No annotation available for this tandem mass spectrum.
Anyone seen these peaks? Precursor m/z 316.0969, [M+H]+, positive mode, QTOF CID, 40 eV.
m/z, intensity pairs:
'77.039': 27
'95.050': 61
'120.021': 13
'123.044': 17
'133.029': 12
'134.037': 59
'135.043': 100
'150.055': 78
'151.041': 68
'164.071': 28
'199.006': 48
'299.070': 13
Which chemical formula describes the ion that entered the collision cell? C12H18N3O5S+. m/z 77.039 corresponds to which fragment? C6H5+. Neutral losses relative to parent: H3N (ammonia) to 299.070. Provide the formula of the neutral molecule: C12H17N3O5S. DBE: 6. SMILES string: CNC(=O)CN(C)S(=O)(=O)c1ccc(OC)c(C(N)=O)c1.
